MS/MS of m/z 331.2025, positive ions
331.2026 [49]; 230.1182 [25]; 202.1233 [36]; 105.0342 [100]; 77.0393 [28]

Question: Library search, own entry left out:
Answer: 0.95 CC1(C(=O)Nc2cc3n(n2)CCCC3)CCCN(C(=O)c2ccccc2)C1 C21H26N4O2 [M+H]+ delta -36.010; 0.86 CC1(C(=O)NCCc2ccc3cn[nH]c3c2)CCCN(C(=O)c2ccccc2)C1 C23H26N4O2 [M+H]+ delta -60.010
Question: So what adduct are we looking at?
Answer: [M+H]+
Question: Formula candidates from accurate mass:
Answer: C19H26N2O3 (+2.7 ppm), C9H24F2N8O3 (+3.9 ppm), C17H23FN6 (-4.8 ppm), C19H26F4 (-5.6 ppm); 25 CHNOPSFCl formulas within 10 ppm
Question: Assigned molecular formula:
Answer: C19H26N2O3
Question: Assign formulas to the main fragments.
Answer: 230.1182 C14H16NO2+; 202.1233 C13H16NO+; 105.0342 C7H5O+; 77.0393 C6H5+
Question: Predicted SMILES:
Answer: c1(C(=O)N2CCCC(C)(C(=O)N3CC(O)(CC)C3)C2)ccccc1
Question: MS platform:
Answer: Bruker timsTOF Pro 2
Question: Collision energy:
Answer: stepped 20/40/60 eV
Question: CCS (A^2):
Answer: 180.4
